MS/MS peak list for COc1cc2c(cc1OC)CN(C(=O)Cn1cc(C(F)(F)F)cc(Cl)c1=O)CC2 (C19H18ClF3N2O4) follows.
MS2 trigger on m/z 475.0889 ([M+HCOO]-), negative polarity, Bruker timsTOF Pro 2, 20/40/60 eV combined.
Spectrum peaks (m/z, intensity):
195.9747   6 / 195.9801   4 / 312.0408   6 / 339.0157   16 <C15H7ClF3N2O2-> / 339.0265   9
359.0300   8 / 369.0617   6 / 369.0692   15 / 374.0471   9 / 409.0740   14 <C19H16ClF2N2O4->
429.0815   100 <C19H17ClF3N2O4->
